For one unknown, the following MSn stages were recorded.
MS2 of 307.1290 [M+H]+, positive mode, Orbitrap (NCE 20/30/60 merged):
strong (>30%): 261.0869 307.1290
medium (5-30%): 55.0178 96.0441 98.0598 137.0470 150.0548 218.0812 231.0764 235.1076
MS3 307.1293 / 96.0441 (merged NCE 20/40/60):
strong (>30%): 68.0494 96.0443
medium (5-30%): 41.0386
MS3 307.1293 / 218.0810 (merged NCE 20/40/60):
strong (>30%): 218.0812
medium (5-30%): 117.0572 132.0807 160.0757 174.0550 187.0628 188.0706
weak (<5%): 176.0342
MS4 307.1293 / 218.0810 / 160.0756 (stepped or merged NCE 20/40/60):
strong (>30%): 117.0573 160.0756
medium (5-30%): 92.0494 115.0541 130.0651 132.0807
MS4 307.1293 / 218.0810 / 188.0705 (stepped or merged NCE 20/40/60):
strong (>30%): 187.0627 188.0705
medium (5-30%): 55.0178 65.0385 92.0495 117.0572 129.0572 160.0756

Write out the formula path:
C15H19N2O5+, minus C10H13NO4 gives C5H6NO+
C15H19N2O5+, minus C3H7NO2 gives C12H12NO3+, minus C2H2O2 gives C10H10NO+
C15H19N2O5+, minus C3H7NO2 gives C12H12NO3+, minus CH2O gives C11H10NO2+
1. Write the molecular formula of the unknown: C15H18N2O5
2. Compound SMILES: c1cc2c(cc1N1CC(CNC(=O)OCC)CC1=O)OCO2
